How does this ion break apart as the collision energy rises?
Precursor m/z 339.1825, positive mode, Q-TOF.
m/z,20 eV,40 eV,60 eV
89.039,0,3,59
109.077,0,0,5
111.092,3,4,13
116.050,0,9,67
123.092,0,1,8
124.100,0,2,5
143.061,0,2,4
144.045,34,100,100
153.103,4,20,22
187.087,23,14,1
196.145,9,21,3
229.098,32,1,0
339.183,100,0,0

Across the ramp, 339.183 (C19H23N4O2+) is the base peak at the low end and 144.045 (C9H6NO+) at the high end.
ADDUCT	[M+H]+
FRAGMENTS	229.098 C13H13N2O2+; 196.145 C10H18N3O+; 187.087 C11H11N2O+; 153.103 C8H13N2O+; 144.045 C9H6NO+; 116.050 C8H6N+; 111.092 C6H11N2+
FORMULA	C19H22N4O2
SMILES	Cc1nn(C)c(C)c1C1COCCN1C(=O)c1cc2ccccc2[nH]1
NAME	2-[3-(1,3,5-trimethyl-1H-pyrazol-4-yl)morpholine-4-carbonyl]-1H-indole
